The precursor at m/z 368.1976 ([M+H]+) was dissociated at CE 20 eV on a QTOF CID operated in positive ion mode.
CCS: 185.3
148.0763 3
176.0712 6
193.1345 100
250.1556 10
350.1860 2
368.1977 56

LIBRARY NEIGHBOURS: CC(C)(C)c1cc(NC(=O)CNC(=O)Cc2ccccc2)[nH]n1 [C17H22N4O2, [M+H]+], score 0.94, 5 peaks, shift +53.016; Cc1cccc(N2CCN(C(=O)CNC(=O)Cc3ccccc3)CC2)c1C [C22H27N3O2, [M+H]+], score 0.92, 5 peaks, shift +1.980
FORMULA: C21H25N3O3
PRECURSOR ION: C21H26N3O3+
FRAGMENTS: 250.1556 C13H20N3O2+, 193.1345 C11H17N2O+, 176.0712 C10H10NO2+, 148.0763 C9H10NO+
SMILES: COc1ccccc1N1CCN(C(=O)CNC(=O)Cc2ccccc2)CC1
